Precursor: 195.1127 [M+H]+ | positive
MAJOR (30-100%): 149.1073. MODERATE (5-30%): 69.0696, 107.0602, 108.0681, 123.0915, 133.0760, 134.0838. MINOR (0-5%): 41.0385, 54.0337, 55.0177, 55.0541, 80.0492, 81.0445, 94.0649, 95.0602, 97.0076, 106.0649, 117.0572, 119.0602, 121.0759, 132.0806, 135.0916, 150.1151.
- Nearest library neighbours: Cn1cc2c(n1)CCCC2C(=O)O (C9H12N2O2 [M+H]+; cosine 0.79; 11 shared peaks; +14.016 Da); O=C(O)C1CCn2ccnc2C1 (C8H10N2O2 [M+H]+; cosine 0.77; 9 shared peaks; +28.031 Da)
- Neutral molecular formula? C10H14N2O2
- Tentative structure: OC(=O)Cc1cnc2n1CCCC2C
- Instrument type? Orbitrap ID-X
- Collision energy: NCE 60
